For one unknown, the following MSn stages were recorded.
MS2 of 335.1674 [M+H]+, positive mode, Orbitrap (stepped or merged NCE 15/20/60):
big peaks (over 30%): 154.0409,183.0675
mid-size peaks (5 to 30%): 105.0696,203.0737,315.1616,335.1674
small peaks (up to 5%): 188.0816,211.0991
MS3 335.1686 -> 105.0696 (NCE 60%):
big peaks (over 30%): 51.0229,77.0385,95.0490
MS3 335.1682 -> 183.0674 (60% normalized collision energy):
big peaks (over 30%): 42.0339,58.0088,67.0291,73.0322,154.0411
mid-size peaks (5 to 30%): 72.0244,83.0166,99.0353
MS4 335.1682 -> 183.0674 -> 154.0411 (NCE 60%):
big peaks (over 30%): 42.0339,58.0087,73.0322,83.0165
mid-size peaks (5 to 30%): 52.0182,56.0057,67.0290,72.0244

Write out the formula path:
C17H21F2N4O+ -(C10H13F)-> C7H8FN4O+ -(CH3N)-> C6H5FN3O+
{"formula": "C17H20F2N4O", "smiles": "c1ccc(C2N(C(=O)Nc3cnn(C)c3C(F)F)CC2(C)C)cc1"}
